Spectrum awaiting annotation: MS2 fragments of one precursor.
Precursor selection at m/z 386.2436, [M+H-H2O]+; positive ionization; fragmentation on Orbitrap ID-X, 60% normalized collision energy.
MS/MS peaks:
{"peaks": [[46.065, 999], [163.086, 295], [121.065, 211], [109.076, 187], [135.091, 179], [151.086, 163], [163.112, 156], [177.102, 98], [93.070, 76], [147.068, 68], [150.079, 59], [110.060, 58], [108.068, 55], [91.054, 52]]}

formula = C22H33N3O4
smiles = Cc1[nH]c(C(=O)N2CCC(CC(=O)N3CCCC3)CC2)c(C)c1C(=O)OC(C)C
name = PROPAN-2-YL 2,4-DIMETHYL-5-{4-[2-OXO-2-(PYRROLIDIN-1-YL)ETHYL]PIPERIDINE-1-CARBONYL}-1H-PYRROLE-3-CARBOXYLATE
